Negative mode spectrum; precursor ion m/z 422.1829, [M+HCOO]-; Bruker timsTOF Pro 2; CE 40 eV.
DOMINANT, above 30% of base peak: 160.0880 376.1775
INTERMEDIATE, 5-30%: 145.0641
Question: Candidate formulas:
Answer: C21H23N5O2 (-1.3 ppm), C15H28ClN5O4 (+4.5 ppm), C21H28FNO2S (+5.9 ppm), C14H31ClF2N3O2P (+9.7 ppm); 59 CHNOPSFCl formulas within 10 ppm
Question: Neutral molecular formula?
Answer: C21H23N5O2
Question: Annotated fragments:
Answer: 376.1775 C21H22N5O2-, 160.0880 C9H10N3-, 145.0641 C10H9O-
Question: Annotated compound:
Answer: 1,3,6-trimethyl-N-{[4-(2-oxopyrrolidin-1-yl)phenyl]methyl}-1H-pyrazolo[3,4-b]pyridine-5-carboxamide
Question: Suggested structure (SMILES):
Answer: Cc1nc2c(cc1C(=O)NCc1ccc(N3CCCC3=O)cc1)c(C)nn2C
